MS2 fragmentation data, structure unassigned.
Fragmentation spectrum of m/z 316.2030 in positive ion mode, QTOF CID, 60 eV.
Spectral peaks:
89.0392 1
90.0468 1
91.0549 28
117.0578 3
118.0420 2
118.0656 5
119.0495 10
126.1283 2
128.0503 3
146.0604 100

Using [M+H]+, the arithmetic 316.2030 - 1.0073 gives 315.1957 Da for M.
There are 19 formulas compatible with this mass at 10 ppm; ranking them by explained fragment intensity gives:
C18H25N3O2 +3.3 ppm, 100%
C11H22FN9O +8.2 ppm, 34%
C23H25N -9.4 ppm, 28%
C11H25N9S +1.1 ppm, 26%
Taking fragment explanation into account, C18H25N3O2 ranks highest (+3.3 ppm; RDBE 8).
MS2 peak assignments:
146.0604 C9H8NO+, loss of C9H18N2O
128.0503 C9H6N+, loss of C9H20N2O2
119.0495 C8H7O+, loss of C10H19N3O
118.0656 C8H8N+, loss of C10H18N2O2
91.0549 C7H7+, loss of C11H19N3O2; benzyl/tropylium
Answer: N-[2-(3,3-dimethylpyrrolidin-1-yl)ethyl]-2-(1-oxo-2,3-dihydro-1H-isoindol-2-yl)acetamide; C18H25N3O2; CC1(C)CCN(CCNC(=O)CN2Cc3ccccc3C2=O)C1
